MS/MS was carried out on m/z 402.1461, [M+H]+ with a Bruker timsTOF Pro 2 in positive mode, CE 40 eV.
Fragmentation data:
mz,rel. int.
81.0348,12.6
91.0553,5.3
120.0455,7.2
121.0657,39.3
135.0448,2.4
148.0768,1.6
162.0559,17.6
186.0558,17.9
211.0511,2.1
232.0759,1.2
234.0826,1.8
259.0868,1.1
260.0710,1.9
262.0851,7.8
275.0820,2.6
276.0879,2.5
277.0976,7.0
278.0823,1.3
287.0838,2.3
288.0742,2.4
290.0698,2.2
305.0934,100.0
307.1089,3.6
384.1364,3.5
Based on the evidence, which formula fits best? C23H19N3O4
Give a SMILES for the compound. COc1cccc(C2c3c(-c4ccccc4O)n[nH]c3C(=O)N2Cc2ccco2)c1
